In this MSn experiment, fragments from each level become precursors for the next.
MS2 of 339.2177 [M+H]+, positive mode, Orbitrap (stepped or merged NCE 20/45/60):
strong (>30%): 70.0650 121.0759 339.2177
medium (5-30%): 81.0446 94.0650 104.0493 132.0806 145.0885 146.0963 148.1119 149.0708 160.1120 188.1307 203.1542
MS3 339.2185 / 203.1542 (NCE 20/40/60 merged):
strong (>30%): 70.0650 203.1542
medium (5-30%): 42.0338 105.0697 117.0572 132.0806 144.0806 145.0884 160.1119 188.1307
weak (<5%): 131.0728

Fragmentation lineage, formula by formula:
C20H27N4O+, minus C7H8N2O gives C13H19N2+
Question: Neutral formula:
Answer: C20H26N4O
Question: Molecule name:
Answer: 1-(2,3-dimethylphenyl)-4-{5H,6H,7H,8H-imidazo[1,5-a]pyridine-6-carbonyl}piperazine
Question: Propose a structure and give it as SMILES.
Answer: Cc1cccc(N2CCN(C(=O)C3CCc4cncn4C3)CC2)c1C
